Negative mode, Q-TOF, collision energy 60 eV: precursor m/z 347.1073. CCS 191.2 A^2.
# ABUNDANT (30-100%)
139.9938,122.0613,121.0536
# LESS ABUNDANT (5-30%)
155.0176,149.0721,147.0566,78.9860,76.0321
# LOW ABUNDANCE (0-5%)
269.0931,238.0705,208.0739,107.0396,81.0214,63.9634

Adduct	[M-H]-
Candidate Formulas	C17H20N2O4S (+0.6 ppm), C15H22FO6P (+2.2 ppm), C18H21FN2S2 (+4.5 ppm), C22H17FO3 (-4.6 ppm), C18H21O5P (+5.5 ppm); 90 CHNOPSFCl formulas within 10 ppm
Formula	C17H20N2O4S
Smiles	COc1c(C)cnc(CNC(=O)c2ccc(S(C)(=O)=O)cc2)c1C
